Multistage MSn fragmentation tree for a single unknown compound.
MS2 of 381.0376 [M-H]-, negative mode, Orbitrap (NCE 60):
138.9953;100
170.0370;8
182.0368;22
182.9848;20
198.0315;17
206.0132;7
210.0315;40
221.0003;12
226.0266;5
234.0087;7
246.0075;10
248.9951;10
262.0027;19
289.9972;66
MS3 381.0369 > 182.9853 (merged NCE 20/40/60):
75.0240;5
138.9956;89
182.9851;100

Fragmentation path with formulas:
C17H14ClO8- -(C9H10O5)-> C8H4ClO3-
formula	C17H15ClO8
class	Benzenoids > Benzene and substituted derivatives > Diphenylethers
np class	Polyketides; Diphenyl ethers (DPEs); Fungal DPEs
smiles	COC(=O)c1cc(O)cc(OC)c1Oc1cc(C)c(Cl)c(O)c1C(=O)O
name	Isodihydromaldoxin
